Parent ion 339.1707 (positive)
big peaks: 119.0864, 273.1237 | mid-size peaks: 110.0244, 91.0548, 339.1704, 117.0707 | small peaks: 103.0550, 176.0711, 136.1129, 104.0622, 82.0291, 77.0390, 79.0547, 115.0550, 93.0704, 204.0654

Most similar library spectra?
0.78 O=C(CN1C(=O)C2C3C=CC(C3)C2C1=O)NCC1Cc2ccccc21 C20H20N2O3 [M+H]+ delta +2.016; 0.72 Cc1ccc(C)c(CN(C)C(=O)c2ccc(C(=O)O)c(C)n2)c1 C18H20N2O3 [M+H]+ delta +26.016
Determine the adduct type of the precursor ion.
[M+H]+
Identify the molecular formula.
C20H22N2O3
Precursor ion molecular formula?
C20H23N2O3+
Ring/double-bond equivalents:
11
Groups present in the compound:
amide, imide, benzene ring
Best-matching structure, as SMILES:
Cc1ccc(CCNC(=O)CN2C(=O)C3C4C=CC(C4)C3C2=O)cc1
Instrument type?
Bruker timsTOF Pro 2
CE:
20/40/60 eV combined
Collision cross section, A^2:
180.6
